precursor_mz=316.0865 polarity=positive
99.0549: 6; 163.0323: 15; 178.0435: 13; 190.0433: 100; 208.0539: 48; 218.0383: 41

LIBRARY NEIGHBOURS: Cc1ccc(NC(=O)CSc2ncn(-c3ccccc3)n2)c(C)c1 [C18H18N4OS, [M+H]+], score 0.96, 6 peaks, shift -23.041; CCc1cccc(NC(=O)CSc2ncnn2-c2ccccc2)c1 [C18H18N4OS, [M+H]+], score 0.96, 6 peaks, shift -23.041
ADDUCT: [M+H]+
CANDIDATE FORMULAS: C14H13N5O2S (+0.7 ppm), C9H16F2N3O5P (-1.1 ppm), C10H18FNO7S (+1.3 ppm), C9H17NO11 (-3.0 ppm), C8H16Cl2FN7O (+4.7 ppm); 28 CHNOPSFCl formulas within 5 ppm
FORMULA: C14H13N5O2S
RDBE: 11
SMILES: Cc1cc(NC(=O)CSc2ncnn2-c2ccccc2)no1
INSTRUMENT: Orbitrap ID-X
COLLISION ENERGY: 30% (normalized)
